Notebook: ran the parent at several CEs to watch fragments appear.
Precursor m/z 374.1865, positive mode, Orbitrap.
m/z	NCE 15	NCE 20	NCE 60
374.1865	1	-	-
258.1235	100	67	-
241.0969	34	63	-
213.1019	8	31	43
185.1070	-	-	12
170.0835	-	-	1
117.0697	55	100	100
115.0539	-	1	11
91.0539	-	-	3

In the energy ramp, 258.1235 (C14H16N3O2+) starts as the base peak and 117.0697 (C9H9+) ends as it.
Q: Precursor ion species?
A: [M+H]+
Q: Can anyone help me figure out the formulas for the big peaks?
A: 258.1235 C14H16N3O2+, 241.0969 C14H13N2O2+, 213.1019 C13H13N2O+, 185.1070 C12H13N2+, 117.0697 C9H9+, 115.0539 C9H7+
Q: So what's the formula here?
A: C23H23N3O2
Q: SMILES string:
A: O=C(CN1C(=O)C2CCCC2=Nc2ccccc21)NC1CCc2ccccc21
